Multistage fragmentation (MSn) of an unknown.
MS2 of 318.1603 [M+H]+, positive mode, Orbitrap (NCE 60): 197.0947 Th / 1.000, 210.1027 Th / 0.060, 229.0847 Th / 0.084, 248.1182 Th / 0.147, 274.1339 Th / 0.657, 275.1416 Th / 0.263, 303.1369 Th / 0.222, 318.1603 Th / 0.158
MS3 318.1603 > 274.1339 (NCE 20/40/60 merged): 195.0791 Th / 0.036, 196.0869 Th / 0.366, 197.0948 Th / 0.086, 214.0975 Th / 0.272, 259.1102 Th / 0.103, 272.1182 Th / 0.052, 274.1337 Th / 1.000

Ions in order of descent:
C20H20N3O+ -(C2H4O)-> C18H16N3+
{"formula": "C20H19N3O", "smiles": "COc1ccc(N2C(C)=Nc3ccc(C)c4nc(C)cc2c34)cc1", "name": "3-(4-methoxyphenyl)-2,5,7-trimethyl-3H-pyrido[4,3,2-de]quinazoline"}
